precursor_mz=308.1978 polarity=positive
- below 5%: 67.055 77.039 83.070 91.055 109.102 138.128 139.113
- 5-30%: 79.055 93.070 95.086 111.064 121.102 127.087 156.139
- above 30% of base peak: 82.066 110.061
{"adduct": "[M+H]+", "candidate_formulas": "C15H30ClNO3 (-2.9 ppm), C16H25N3O3 (+3.0 ppm), C16H25F4N (-5.8 ppm), C9H22FN9O2 (+8.1 ppm); 14 CHNOPSFCl formulas within 10 ppm", "formula": "C16H25N3O3", "precursor_ion": "C16H26N3O3+", "fragments": "156.139 C9H18NO+, 127.087 C6H11N2O+, 121.102 C9H13+, 110.061 C6H8NO+, 95.086 C7H11+, 93.070 C7H9+, 82.066 C5H8N+, 79.055 C6H7+", "smiles": "N(Cc1coc(CC)n1)C(=O)NC1CCOC12CCCCC2", "instrument": "Bruker timsTOF Pro 2", "collision_energy": "40 eV", "ccs": "173.3"}
